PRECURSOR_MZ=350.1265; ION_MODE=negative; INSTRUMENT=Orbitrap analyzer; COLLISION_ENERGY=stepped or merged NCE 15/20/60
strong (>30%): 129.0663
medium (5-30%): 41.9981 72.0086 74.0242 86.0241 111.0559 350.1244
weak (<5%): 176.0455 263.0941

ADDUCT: [M-H]-
FORMULA: C17H22ClN3O3
GROUPS: amide, urea, benzene ring, morpholine, aryl chloride
SMILES: NC(=O)C1CN(C(=O)NCC2(c3ccc(Cl)cc3)CCC2)CCO1
